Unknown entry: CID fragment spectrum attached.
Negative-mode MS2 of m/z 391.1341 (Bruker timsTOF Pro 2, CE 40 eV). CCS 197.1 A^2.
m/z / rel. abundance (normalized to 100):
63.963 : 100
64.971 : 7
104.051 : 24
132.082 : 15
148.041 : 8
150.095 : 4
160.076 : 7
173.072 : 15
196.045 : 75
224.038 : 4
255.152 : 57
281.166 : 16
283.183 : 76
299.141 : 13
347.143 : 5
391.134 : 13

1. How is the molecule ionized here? [M-H]-
2. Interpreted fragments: 283.183 C18H23N2O-; 255.152 C16H19N2O-; 196.045 C9H10NO2S-; 104.051 C7H6N-; 63.963 O2S-
3. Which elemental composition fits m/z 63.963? O2S-
4. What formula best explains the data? C19H24N2O5S
5. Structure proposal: O=C(O)C1CC2CCCCC2N1C(=O)c1ccc(N2CCCS2(=O)=O)cc1
6. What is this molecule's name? 1-[4-(1,1-dioxo-1lambda6,2-thiazolidin-2-yl)benzoyl]-octahydro-1H-indole-2-carboxylic acid
